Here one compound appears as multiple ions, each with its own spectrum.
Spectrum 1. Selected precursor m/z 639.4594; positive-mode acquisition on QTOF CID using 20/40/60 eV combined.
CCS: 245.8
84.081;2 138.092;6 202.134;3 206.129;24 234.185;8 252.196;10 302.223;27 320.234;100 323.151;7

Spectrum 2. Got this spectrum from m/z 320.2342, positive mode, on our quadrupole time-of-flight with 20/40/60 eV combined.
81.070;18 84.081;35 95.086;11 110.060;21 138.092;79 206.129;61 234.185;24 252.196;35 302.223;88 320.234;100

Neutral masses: 319.2261 from 639.4594 as [2M+H]+, 319.2269 from 320.2342 as [M+H]+.
{"formula": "C18H29N3O2", "fragments": "from the [2M+H]+ precursor, 320.234 C18H30N3O2+, 302.223 C18H28N3O+, 252.196 C15H26NO2+, 234.185 C15H24NO+, 206.129 C11H16N3O+", "smiles": "O=C(CCn1ccnc1)N1CCCCC1CC1(O)CCCCC1"}
